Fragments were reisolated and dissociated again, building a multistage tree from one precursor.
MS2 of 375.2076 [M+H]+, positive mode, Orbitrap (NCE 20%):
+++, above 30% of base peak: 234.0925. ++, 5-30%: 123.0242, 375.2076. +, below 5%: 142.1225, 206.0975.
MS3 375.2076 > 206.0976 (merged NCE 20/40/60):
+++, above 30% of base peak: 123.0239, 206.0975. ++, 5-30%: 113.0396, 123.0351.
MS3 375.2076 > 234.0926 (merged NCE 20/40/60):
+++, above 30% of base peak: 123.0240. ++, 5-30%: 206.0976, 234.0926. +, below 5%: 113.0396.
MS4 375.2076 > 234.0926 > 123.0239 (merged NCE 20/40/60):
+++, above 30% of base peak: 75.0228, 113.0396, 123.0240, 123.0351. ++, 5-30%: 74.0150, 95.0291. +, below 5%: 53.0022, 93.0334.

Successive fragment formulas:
C21H28FN2O3+ -(C9H15NO2)-> C12H13FNO+
C21H28FN2O3+ -(C8H15NO)-> C13H13FNO2+ -(C6H9NO)-> C7H4FO+
Identify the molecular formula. C21H27FN2O3. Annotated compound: 4-[1-(4-fluorobenzoyl)piperidine-3-carbonyl]-octahydro-2H-1,4-benzoxazine. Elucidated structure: C1CCC2C(C1)OCCN2C(=O)C1CCCN(C(=O)c2ccc(F)cc2)C1.
